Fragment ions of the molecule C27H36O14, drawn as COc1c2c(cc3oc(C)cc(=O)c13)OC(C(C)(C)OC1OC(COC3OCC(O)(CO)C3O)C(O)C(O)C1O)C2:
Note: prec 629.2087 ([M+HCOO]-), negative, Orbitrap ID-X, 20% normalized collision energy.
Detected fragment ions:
89.0240 22
101.0240 17
131.0346 11
149.0451 58
161.0445 7
191.0556 9
271.0970 42
293.0874 18
311.0963 7
583.2036 100
